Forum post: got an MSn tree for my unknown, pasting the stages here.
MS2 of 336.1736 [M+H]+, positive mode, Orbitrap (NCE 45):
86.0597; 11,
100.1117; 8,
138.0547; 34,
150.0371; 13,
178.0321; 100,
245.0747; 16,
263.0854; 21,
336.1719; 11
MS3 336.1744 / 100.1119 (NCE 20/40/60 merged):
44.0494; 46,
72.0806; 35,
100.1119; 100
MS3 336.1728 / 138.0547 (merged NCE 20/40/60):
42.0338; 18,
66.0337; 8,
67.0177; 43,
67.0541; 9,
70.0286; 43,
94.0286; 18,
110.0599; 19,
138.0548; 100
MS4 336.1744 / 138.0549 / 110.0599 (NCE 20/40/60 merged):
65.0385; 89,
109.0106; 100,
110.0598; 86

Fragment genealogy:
C17H26N3O2S+, minus C11H12N2O2S gives C6H14N+
C17H26N3O2S+, minus C10H18N2S gives C7H8NO2+, minus CO gives C6H8NO+
Formula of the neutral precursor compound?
C17H25N3O2S
What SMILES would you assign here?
CCN(CC)CCNC(=O)CC1CSc2ccccc2NC1=O
